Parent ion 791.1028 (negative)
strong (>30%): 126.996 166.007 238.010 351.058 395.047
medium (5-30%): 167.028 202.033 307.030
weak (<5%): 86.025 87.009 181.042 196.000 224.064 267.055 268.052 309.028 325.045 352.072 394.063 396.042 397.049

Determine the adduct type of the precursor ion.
[2M-H]-
Give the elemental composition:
C17H17ClN2O5S
Connectivity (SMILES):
Cc1nc(COc2ccc(Cl)cc2)sc1C(=O)N1CCOC(C(=O)O)C1
Which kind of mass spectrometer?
Bruker timsTOF Pro 2
Collision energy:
60 eV
CCS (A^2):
262.7
